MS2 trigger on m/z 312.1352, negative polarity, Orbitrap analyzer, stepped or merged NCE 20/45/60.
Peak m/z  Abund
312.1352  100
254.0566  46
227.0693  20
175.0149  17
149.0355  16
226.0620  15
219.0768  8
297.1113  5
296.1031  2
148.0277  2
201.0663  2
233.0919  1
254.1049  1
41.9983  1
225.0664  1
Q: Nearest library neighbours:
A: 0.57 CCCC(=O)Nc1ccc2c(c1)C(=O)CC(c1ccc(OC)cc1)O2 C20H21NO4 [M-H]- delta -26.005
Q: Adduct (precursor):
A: [M-H]-
Q: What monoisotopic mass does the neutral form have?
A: 313.1426
Q: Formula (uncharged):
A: C17H19N3O3
Q: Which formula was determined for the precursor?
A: C17H18N3O3-
Q: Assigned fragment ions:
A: 297.1113 C16H15N3O3-; 254.0566 C13H8N3O3-; 226.0620 C12H8N3O2-; 219.0768 C11H11N2O3-
Q: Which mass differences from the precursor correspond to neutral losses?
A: CH3 (a methyl radical) to 297.1113
Q: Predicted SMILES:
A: COc1cc(NC(=O)c2cccnc2)ccc1NC(=O)C(C)C
